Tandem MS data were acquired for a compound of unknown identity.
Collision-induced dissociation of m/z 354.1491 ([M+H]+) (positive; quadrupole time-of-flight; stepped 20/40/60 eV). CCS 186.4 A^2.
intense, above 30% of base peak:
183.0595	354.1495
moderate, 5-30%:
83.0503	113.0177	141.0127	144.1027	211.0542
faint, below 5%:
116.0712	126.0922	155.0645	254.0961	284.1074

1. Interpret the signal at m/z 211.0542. C9H11N2O2S+
2. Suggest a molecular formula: C16H23N3O4S
3. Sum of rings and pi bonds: 7
4. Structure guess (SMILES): CC(C)C(=O)Nc1nc(CC(=O)N2CCOCC23CCOC3)cs1
